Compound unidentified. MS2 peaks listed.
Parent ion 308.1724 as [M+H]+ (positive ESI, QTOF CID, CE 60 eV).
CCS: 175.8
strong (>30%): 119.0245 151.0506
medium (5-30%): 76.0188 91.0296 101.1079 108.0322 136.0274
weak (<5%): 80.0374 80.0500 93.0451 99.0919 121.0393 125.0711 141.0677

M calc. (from [M+H]+): 308.1724 - 1.0073 = 307.1651 Da
Candidates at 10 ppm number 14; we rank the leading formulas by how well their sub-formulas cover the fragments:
C14H21N5O3 +2.2 ppm, 100%
C12H18FN9 -5.8 ppm, 63%
C12H23F2N5S +2.9 ppm, 53%
Checked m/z 151.0506 again - fits C7H7N2O2+ under C14H21N5O3, nothing fits under C12H18FN9.
Note: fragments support C14H21N5O3 best. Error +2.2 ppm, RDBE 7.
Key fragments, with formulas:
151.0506 C7H7N2O2+, loss of C7H15N3O
121.0393 C6H5N2O+, loss of C8H17N3O2
119.0245 C6H3N2O+, loss of C8H19N3O2
101.1079 C5H13N2+, loss of C9H9N3O3
91.0296 C5H3N2+, loss of C9H19N3O3
80.0374 C4H4N2+, loss of C10H18N3O3
76.0188 C5H2N+, loss of C9H20N4O3
Fragment-to-structure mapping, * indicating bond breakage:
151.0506 *C(=O)Nc1ccnc(OC)c1
121.0393 *Nc1ccnc(OC)c1
119.0245 *C(=O)Nc1ccnc(*)c1
101.1079 *N1CCN(C)CC1
Identified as 3-(2-methoxypyridin-4-yl)-1-[2-(4-methylpiperazin-1-yl)-2-oxoethyl]urea (C14H21N5O3); SMILES: COc1cc(NC(=O)NCC(=O)N2CCN(C)CC2)ccn1
